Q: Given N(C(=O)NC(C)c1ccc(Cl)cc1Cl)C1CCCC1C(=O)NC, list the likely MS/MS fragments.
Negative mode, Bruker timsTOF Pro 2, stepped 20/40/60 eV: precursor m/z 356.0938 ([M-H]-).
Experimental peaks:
minor (below 5%): m/z 114.092, 167.085, 213.983
intermediate (5-30%): m/z 139.088, 166.099, 167.081, 231.005, 356.094
dominant (above 30% of base peak): m/z 141.103
Collision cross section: 184.4
